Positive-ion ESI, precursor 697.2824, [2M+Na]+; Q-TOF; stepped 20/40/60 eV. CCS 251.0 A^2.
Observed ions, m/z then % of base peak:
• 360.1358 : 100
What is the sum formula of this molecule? C16H23N3O3S
Write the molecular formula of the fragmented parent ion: C32H46N6NaO6S2+
What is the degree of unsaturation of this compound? 7
